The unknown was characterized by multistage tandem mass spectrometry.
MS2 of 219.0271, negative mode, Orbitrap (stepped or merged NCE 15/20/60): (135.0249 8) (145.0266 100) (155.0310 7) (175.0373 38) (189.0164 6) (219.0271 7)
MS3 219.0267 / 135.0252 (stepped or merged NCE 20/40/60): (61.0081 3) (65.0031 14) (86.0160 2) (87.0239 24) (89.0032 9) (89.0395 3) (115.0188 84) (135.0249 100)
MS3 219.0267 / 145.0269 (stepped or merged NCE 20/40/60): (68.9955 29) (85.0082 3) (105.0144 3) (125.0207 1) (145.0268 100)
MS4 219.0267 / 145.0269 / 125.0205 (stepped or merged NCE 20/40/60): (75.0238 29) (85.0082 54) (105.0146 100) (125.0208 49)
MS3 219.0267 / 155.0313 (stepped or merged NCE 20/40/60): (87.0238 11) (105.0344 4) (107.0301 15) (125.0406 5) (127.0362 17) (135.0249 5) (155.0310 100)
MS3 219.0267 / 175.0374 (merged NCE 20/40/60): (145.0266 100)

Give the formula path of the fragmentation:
C9H6F3O3-, minus CH2F2O2 gives C8H4FO-
C9H6F3O3-, minus C2H2O3 gives C7H4F3-, minus FH gives C7H3F2-
C9H6F3O3-, minus CHFO2 gives C8H5F2O-
C9H6F3O3-, minus CO2 gives C8H6F3O-
1. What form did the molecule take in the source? [M-H]-
2. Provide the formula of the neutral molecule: C9H7F3O3
3. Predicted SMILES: COc1cc(C(F)(F)F)ccc1C(=O)O
